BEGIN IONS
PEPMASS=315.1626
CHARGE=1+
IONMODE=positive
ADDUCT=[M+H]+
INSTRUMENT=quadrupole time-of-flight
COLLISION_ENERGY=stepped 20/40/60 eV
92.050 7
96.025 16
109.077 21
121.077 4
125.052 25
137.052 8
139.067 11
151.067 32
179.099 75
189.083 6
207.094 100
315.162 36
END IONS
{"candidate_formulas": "C17H19FN4O (+3.3 ppm), C12H25F2N2O3P (-5.6 ppm), C16H23FO5 (+7.5 ppm), C8H23ClN8O3 (-9.0 ppm), C16H27ClN2S (-9.6 ppm); 34 CHNOPSFCl formulas within 10 ppm", "formula": "C17H19FN4O", "precursor_ion": "C17H20FN4O+", "groups": "amide; pyridine; piperidine; aryl fluoride", "name": "1-(5-fluoropyridin-2-yl)-N-(5-methylpyridin-2-yl)piperidine-3-carboxamide", "smiles": "c1nc(N2CCCC(C(=O)Nc3ccc(C)cn3)C2)ccc1F"}
